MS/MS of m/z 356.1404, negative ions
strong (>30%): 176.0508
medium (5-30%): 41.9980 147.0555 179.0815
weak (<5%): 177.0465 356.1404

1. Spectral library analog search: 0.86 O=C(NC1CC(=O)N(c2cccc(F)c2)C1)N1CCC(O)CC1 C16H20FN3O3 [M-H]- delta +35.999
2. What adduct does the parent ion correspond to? [M-H]-
3. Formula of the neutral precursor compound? C19H20FN3O3
4. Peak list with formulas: 179.0815 C9H11N2O2-; 177.0465 C9H6FN2O-; 147.0555 C8H7N2O-; 41.9980 CNO-
5. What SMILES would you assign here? COc1ccccc1CNC(=O)NC1CC(=O)N(c2cccc(F)c2)C1
6. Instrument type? Orbitrap ID-X
7. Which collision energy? NCE 20%
